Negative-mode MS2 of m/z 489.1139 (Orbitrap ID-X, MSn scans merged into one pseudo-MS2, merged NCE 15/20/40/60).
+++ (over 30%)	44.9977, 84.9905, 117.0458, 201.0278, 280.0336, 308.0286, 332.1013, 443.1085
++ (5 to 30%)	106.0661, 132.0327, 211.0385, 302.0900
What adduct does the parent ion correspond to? [M+HCOO]-
Formula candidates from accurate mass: C20H15F3N6O3 (-0.2 ppm), C21H27F2O2PS2 (-0.3 ppm), C11H17F4N10O3P (-0.4 ppm), C13H24N4O11S (-1.2 ppm); 157 CHNOPSFCl formulas within 5 ppm
Which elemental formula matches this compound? C20H15F3N6O3
Fragment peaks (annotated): 443.1085 C20H14F3N6O3-, 106.0661 C7H8N-, 84.9905 CF3O-
Groups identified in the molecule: amide, benzene ring, pyrimidine, trifluoromethyl
Canonical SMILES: c1ccccc1N(C)C(=O)Cn1cnc2c(nnn2-c2ccc(OC(F)(F)F)cc2)c1=O
